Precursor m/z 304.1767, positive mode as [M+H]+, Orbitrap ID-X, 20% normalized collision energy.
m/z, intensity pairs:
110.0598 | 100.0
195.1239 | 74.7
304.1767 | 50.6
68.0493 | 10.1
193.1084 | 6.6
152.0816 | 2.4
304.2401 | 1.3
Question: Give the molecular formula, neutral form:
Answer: C15H21N5O2
Question: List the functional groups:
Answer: methoxy, tertiary amine, piperazine, pyrimidine
Question: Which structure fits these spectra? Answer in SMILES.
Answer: COc1cc(N2CCN(Cc3c(C)noc3C)CC2)ncn1
